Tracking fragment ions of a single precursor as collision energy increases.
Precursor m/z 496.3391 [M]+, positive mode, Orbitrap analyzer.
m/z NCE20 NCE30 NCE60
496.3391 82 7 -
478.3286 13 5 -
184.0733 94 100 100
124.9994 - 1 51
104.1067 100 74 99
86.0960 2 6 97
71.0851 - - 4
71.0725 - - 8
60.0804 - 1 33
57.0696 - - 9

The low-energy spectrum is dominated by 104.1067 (C5H14NO+), the high-energy spectrum by 184.0733 (C5H15NO4P+).
Fragments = 478.3286 C24H49NO6P+, 184.0733 C5H15NO4P+, 124.9994 C2H6O4P+, 104.1067 C5H14NO+, 86.0960 C5H12N+, 60.0804 C3H10N+
Formula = C24H51NO7P+
Name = 1-Palmitoyl-sn-glycero-3-phosphocholine
Smiles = CCCCCCCCCCCCCCCC(=O)OCC(O)COP(=O)(O)OCC[N+](C)(C)C
